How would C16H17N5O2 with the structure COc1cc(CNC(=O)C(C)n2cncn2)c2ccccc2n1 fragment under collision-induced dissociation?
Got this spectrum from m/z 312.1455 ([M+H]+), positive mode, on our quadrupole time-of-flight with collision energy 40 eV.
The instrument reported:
172.074	100
187.087	63	C11H11N2O+
144.081	34	C10H10N+
142.066	33	C10H8N+
243.114	32	C14H15N2O2+
160.076	25	C10H10NO+
154.066	25	C11H8N+
130.066	24	C9H8N+
215.119	21	C13H15N2O+
186.091	12
128.051	9	C9H6N+
158.061	9	C10H8NO+
115.055	9
157.077	8	C10H9N2+
199.088	7	C12H11N2O+
156.075	6
184.072	6
198.092	5	C13H12NO+
CCS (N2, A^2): 171.2
